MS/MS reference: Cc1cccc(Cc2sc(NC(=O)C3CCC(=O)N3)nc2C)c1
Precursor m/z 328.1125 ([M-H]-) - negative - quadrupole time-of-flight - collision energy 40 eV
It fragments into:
strong (>30%): 112.0103 [C4H4N2S-] 152.0473
medium (5-30%): 190.0696 [C11H12NS-] 216.0726 [C12H12N2S-] 217.0808 [C12H13N2S-] 328.1139 [C17H18N3O2S-]
weak (<5%): 183.0927 217.0566
Collision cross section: 189.4
